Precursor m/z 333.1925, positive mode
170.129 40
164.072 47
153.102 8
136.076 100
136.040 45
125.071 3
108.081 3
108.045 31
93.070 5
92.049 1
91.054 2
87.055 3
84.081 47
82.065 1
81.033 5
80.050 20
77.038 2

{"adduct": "[M+H]+", "candidate_formulas": "C17H24N4O3 (+1.2 ppm), C12H25ClN8O (+3.7 ppm), C15H23F3N4O (+8.5 ppm); 26 CHNOPSFCl formulas within 10 ppm", "formula": "C17H24N4O3", "groups": "amide; urea; pyridine; piperidine", "smiles": "CCOc1cccc(CC(=O)N2CCC(N3CCNC3=O)CC2)n1", "name": "1-{1-[2-(6-ethoxypyridin-2-yl)acetyl]piperidin-4-yl}imidazolidin-2-one", "instrument": "Bruker timsTOF Pro 2", "collision_energy": "40 eV", "ccs": "175.7"}
